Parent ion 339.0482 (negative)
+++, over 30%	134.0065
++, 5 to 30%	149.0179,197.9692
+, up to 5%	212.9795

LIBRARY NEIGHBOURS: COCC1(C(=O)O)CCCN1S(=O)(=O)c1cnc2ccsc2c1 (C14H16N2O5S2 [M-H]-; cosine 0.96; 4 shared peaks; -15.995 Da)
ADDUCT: [M-H]-
NEUTRAL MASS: 340.0551
FORMULA: C14H16N2O4S2
FRAGMENTS: 197.9692 C7H4NO2S2-, 134.0065 C7H4NS-
SMILES: c1csc2cc(S(=O)(=O)N3CCC(C(=O)O)C3CC)cnc12
NAME: 2-ethyl-1-{thieno[3,2-b]pyridine-6-sulfonyl}pyrrolidine-3-carboxylic acid
INSTRUMENT: Bruker timsTOF Pro 2
COLLISION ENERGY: 60 eV
CCS: 174.3
